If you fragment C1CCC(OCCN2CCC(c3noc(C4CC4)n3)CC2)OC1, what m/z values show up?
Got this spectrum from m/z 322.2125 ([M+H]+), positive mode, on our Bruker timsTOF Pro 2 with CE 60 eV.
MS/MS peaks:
Product m/z: 170.1293, 153.1026, 142.0982, 137.1081, 127.0131, 124.0770, 109.0767, 108.0813, 108.0683, 85.0654, 82.0659, 80.0500, 69.0344, 67.0550
RA: 9.0, 7.8, 9.8, 6.3, 6.4, 7.6, 17.1, 26.6, 8.4, 100.0, 17.2, 17.1, 7.0, 30.1
ann: C8H16N3O+, C8H13N2O+, -, C8H13N2+, -, C7H10NO+, C6H9N2+, C7H10N+, C6H8N2+, C5H9O+, C5H8N+, C5H6N+, C4H5O+, C5H7+
CCS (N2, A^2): 180.6
